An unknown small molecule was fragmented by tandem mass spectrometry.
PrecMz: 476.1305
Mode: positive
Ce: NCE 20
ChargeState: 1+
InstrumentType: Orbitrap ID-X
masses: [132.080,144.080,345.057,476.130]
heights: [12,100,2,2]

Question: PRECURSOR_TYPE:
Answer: [M+H]+
Question: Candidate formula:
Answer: C22H25N3O5S2
Question: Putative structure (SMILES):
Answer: CC(=O)Nc1ccc(S(=O)(=O)C2CS(=O)(=O)CC2NCCc2c[nH]c3ccccc23)cc1
